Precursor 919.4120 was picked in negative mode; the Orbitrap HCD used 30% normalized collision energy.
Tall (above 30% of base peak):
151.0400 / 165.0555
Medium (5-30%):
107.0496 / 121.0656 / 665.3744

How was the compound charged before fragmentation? [M-H]-. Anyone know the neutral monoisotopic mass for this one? 920.4194. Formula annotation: C50H64O16. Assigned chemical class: Phenylpropanoids and polyketides > Macrolides and analogues. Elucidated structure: C1=C(C(=O)O)C(C)CC23OC(=O)C(=C2O)OC(=O)C2(C)C(C=CC4C(OC5CC(O)C(OC6CC(OC(=O)c7c(C)cccc7OC)C(O)C(C)O6)C(C)O5)CCCC42)CCCCC=CC13. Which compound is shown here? Deschlorothricin.
